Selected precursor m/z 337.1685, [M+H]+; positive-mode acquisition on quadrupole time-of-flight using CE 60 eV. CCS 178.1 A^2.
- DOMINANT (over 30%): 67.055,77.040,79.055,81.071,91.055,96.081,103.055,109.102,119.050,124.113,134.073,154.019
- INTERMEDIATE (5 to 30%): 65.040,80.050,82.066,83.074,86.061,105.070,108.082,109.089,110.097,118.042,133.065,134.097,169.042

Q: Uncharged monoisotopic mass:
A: 336.1605
Q: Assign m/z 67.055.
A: C5H7+
Q: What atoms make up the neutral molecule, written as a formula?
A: C18H25ClN2O2
Q: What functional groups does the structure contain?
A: methoxy; urea; benzene ring; piperidine; aryl chloride
Q: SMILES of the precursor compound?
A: COc1cc(CCNC(=O)N2CCCC3(CCC3)C2)ccc1Cl
